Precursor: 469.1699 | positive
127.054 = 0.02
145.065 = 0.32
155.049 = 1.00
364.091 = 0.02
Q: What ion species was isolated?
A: [M+H]+
Q: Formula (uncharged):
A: C27H24N4O2S
Q: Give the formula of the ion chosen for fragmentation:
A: C27H25N4O2S+
Q: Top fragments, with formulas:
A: 155.049 C11H7O+
Q: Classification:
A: Naphthalenes / Naphthalenecarboxylic acids and derivatives
Q: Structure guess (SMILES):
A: c12nc(-c3ccccc3NC(=O)c3ccc4ccccc4c3)cn1c(CN1CCC(O)C1)cs2
Q: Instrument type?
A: Orbitrap ID-X
Q: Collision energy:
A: 60% (normalized)
